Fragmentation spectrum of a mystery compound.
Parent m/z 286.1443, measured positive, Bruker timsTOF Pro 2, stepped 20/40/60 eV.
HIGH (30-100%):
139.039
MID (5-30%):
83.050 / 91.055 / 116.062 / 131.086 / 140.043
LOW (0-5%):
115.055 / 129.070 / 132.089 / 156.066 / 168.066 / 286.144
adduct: [M+H]+
formula: C17H19NO3
smiles: Cc1cc(CO)oc1C(=O)NCC1CC1c1ccccc1
